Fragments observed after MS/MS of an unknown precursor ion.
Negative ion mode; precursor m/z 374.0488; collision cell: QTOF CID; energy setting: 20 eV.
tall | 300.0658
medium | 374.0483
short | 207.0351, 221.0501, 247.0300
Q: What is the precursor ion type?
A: [M-H]-
Q: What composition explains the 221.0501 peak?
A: C9H9N4OS-
Q: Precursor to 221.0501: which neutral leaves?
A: C7H4ClNO
Q: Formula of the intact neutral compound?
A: C16H14ClN5O2S
Q: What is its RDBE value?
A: 12
Q: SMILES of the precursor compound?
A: Cc1nc2nc(SCC(=O)Nc3ccc(Cl)cc3)[nH]c(=O)c2nc1C
